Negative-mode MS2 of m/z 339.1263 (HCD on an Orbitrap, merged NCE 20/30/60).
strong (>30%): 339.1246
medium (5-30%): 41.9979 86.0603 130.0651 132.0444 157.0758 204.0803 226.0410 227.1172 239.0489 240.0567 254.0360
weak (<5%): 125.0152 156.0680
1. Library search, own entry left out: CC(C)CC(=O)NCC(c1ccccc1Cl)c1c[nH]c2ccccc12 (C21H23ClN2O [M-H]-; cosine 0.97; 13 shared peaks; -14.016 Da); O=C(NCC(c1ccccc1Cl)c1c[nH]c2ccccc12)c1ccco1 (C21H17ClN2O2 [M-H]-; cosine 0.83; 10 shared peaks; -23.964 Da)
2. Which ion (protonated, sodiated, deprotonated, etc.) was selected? [M-H]-
3. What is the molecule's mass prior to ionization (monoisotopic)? 340.1342
4. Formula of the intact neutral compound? C20H21ClN2O
5. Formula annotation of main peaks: 227.1172 C14H15N2O-, 130.0651 C9H8N-, 86.0603 C4H8NO-
6. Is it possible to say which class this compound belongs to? Indoles
7. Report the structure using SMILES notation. CC(C)C(=O)NCC(c1ccccc1Cl)c1c[nH]c2ccccc12
